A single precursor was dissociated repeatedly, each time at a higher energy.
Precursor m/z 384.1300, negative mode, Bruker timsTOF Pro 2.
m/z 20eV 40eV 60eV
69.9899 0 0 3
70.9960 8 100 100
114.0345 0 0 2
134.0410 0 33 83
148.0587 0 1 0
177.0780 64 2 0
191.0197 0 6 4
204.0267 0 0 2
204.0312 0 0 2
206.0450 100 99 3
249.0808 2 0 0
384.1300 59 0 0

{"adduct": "[M-H]-", "fragments": "206.0450 C11H9FNS-, 177.0780 C8H9N4O-", "formula": "C19H20FN5OS", "smiles": "Cc1nc(Cc2ccc(F)cc2)sc1C(=O)NCc1ccnc(N(C)C)n1", "name": "N-{[2-(dimethylamino)pyrimidin-4-yl]methyl}-2-[(4-fluorophenyl)methyl]-4-methyl-1,3-thiazole-5-carboxamide"}
